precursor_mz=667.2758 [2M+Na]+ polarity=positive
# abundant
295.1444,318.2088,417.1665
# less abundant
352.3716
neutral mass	322.1430
formula	C18H18N4O2
instrument	Bruker timsTOF Pro 2
collision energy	20 eV
ccs	286.5
